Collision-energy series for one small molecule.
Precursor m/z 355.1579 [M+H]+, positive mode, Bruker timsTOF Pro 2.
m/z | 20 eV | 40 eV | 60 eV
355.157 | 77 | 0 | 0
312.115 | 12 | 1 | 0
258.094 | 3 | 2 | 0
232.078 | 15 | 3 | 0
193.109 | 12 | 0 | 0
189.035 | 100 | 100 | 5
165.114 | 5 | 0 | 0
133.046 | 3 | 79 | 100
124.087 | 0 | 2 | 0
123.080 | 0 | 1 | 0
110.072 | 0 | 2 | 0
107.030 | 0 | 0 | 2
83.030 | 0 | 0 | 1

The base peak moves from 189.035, C11H6FO2+, at the lowest energy to 133.046, C9H6F+, at the highest.
Q: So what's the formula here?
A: C19H19FN4O2
Q: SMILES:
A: Cn1cc(N2CCN(C(=O)c3ccc(-c4ccc(F)cc4)o3)CC2)cn1
